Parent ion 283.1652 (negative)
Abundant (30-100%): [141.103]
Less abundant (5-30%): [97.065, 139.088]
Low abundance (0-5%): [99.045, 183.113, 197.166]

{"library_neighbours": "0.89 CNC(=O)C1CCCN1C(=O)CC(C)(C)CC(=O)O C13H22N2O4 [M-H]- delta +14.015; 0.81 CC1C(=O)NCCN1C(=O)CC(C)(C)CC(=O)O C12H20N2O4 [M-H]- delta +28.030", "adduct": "[M-H]-", "candidate_formulas": "C15H25FN2S (+0.8 ppm), C14H24N2O4 (-4.0 ppm), C17H26ClF (+6.2 ppm); 14 CHNOPSFCl formulas within 10 ppm", "formula": "C14H24N2O4", "fragments": "141.103 C7H13N2O-; 139.088 C7H11N2O-; 97.065 C6H9O-", "smiles": "CC(=O)NC1CCCN(C(=O)CC(C)(C)CC(=O)O)C1", "instrument": "Bruker timsTOF Pro 2", "collision_energy": "40 eV", "ccs": "175.9"}
